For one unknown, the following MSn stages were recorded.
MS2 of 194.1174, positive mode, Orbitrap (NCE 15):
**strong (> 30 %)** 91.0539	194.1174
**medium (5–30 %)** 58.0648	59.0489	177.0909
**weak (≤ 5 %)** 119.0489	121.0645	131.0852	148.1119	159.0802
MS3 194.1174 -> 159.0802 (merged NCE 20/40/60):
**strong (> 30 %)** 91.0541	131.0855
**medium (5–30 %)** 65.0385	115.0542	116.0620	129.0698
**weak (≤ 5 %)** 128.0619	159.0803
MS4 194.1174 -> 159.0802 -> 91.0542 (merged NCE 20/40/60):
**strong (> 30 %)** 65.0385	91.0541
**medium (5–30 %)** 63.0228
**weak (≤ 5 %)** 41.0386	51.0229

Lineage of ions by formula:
C11H16NO2+ -(H5NO)-> C11H11O+ -(C4H4O)-> C7H7+
Adduct: [M+H]+
Formula: C11H15NO2
Smiles: CC(C)(C(=O)O)C(N)c1ccccc1
